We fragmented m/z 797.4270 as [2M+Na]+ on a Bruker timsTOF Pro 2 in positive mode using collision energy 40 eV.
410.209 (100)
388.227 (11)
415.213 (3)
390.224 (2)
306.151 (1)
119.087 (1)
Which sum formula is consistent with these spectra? C18H33N3O4S. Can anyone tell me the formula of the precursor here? C36H66N6NaO8S2+. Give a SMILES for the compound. C1CN(C(=O)C2CC(C)CCO2)CCN1S(=O)(=O)N(C)C1CCCCC1.
